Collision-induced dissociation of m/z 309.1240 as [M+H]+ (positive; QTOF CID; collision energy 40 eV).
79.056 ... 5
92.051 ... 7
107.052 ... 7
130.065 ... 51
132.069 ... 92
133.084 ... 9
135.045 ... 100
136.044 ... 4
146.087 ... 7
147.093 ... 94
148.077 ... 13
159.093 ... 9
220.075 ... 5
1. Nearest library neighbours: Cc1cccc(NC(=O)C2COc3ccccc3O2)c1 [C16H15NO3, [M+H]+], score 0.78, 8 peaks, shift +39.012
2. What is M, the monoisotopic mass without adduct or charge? 308.1161
3. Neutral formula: C18H16N2O3
4. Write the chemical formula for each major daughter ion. 147.093 C9H11N2+; 135.045 C8H7O2+; 132.069 C8H8N2+
5. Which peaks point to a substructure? 135.045 = methylenedioxybenzyl or methoxybenzoyl, 107.052 = hydroxybenzyl
6. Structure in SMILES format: Cc1cc2cc[nH]c2cc1NC(=O)Cc1ccc2c(c1)OCO2
7. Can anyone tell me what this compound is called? 2-(1,3-dioxaindan-5-yl)-N-(5-methyl-1H-indol-6-yl)acetamide
